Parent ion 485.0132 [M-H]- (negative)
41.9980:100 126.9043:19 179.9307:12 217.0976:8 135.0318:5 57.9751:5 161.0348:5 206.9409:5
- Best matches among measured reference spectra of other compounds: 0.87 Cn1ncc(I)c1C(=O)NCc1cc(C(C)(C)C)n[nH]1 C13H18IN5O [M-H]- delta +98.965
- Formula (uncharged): C17H19IN4O3S
- Precursor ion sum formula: C17H18IN4O3S-
- Which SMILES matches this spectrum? CCCCOC(=O)c1ccc(NC(=S)NC(=O)c2c(I)cnn2C)cc1
- Which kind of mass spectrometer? Orbitrap ID-X
- Energy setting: NCE 60
